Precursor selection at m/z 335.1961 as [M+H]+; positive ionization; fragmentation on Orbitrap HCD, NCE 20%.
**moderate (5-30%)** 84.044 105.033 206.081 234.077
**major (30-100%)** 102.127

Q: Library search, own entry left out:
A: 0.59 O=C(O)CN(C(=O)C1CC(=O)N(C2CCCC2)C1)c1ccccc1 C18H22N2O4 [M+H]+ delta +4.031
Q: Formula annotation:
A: C18H26N2O4
Q: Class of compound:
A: Organic acids and derivatives > Carboxylic acids and derivatives > Amino acids, peptides, and analogues
Q: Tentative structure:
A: CCCN(CCC)C(=O)C(CCC(=O)O)NC(=O)c1ccccc1
Q: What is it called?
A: proglumide
